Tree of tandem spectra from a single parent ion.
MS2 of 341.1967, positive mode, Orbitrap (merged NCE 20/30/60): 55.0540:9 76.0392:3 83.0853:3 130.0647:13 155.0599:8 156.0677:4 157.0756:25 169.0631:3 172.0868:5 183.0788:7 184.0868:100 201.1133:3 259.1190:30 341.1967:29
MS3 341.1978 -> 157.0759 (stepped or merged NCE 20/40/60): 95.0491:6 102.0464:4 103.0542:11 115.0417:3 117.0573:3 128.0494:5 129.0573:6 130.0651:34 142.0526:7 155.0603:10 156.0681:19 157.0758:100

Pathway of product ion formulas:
C19H25N4O2+ -(C9H16N2O2)-> C10H9N2+
{"adduct": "[M+H]+", "formula": "C19H24N4O2", "smiles": "O=C(COC1CCCCC1)N1CCc2[nH]cnc2C1c1cccnc1"}
